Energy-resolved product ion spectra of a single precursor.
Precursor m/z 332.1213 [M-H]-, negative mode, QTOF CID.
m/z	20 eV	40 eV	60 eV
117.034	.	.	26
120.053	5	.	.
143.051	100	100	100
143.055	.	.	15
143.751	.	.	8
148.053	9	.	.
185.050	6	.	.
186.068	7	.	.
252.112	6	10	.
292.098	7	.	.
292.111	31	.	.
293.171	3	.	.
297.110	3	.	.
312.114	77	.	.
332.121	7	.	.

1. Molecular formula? C17H17F2N3O2
2. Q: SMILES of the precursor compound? CC(NC(=O)C1Cc2ccccc2OC1C(F)F)c1cnccn1
